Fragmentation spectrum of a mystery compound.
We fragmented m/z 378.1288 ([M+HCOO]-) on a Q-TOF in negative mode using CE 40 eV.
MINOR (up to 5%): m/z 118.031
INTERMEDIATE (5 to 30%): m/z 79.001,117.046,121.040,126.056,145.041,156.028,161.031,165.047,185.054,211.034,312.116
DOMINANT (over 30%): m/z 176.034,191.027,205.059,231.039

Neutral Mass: 333.1300
Precursor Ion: C15H19F3N3O5-
Formula: C14H18F3N3O3
Rdbe: 6
Groups: alcohol, urea, pyridine, trifluoromethyl
Smiles: C(F)(F)(F)COc1cc(CNC(=O)NC2CC(CO)C2)ccn1
